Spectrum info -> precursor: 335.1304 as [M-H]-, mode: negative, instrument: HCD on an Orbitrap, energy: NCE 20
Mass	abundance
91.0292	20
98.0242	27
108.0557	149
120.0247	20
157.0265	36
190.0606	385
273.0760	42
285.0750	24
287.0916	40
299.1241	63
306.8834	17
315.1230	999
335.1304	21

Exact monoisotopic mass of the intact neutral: 336.1386
Proposed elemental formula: C19H17FN4O
PRECURSOR_FORMULA: C19H16FN4O-
